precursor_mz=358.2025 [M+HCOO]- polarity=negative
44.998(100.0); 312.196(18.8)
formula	C20H27NO2
fragments	312.196 C20H26NO2-
smiles	COc1ccc(C2CC(=O)C=C(NC3CCCCCC3)C2)cc1
name	3-(cycloheptylamino)-5-(4-methoxyphenyl)cyclohex-2-en-1-one
instrument	Orbitrap ID-X
collision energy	NCE 15
